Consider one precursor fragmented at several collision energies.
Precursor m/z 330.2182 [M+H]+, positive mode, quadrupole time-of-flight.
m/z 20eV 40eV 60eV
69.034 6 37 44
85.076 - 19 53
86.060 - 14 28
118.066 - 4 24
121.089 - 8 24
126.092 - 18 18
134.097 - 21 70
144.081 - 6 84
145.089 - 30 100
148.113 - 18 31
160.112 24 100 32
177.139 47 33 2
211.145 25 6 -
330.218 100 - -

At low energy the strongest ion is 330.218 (C19H28N3O2+), but at high energy 145.089 (C10H11N+) outgrows it.
1. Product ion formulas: 211.145 C11H19N2O2+; 177.139 C11H17N2+; 160.112 C11H14N+; 148.113 C10H14N+; 145.089 C10H11N+; 144.081 C10H10N+; 134.097 C9H12N+; 126.092 C7H12NO+
2. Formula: C19H27N3O2
3. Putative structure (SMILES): CC1CN(C)c2ccccc2CN1C(=O)CCCNC(=O)C1CC1
